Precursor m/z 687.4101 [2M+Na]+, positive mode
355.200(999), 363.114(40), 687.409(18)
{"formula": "C19H28N2O3", "fragments": "355.200 C19H28N2NaO3+", "instrument": "Bruker timsTOF Pro 2", "collision_energy": "20 eV", "ccs": "267.0"}
